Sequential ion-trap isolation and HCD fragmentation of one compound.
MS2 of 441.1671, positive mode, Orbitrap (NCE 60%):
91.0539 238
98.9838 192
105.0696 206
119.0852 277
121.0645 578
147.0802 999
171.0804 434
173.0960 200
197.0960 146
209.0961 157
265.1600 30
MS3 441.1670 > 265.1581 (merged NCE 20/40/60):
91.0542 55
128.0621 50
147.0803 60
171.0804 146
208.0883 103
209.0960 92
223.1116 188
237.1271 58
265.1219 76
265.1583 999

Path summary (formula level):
C21H30O8P+ -(C2H9O7P)-> C19H21O+
1. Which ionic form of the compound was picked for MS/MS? [M+H]+
2. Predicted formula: C21H29O8P
3. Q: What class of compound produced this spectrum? Pregnane steroids
4. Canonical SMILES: CC12C=CC(=O)C=C1CCC1C2C(O)CC2(C)C1CCC2(O)C(=O)COP(=O)(O)O
5. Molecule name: Prednisolone phosphate
